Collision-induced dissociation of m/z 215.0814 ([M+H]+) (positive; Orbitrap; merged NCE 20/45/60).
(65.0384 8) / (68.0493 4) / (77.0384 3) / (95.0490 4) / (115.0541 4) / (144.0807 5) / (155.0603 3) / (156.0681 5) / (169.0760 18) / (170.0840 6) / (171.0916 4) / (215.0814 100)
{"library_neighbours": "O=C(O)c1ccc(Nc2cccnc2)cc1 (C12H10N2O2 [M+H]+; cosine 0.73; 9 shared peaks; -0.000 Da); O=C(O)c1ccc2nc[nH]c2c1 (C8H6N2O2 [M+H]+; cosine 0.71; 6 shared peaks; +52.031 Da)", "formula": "C12H10N2O2", "neutral_losses": "CO2 (carbon dioxide) to 171.0916, CH2O2 (formic acid (or H2O + CO)) to 169.0760", "diagnostic_ions": "77.0384 = phenyl", "smiles": "Cc1ccc(-c2ccc(C(=O)O)cc2)nn1", "name": "4-(6-METHYLPYRIDAZIN-3-YL)BENZOIC ACID"}
